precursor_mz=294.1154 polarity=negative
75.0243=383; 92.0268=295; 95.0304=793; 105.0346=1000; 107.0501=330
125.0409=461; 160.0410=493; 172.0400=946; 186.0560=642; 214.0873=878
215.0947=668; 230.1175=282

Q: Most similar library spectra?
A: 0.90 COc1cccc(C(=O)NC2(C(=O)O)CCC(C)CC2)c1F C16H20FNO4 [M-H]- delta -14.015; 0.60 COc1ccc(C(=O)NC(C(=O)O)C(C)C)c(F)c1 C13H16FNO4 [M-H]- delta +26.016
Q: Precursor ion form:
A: [M-H]-
Q: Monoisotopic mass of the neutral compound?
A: 295.1220
Q: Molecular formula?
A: C15H18FNO4
Q: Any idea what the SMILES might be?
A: COc1cccc(C(=O)NC2(C(=O)O)CCCCC2)c1F
Q: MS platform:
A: Bruker timsTOF Pro 2
Q: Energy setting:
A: 40 eV
Q: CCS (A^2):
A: 172.7
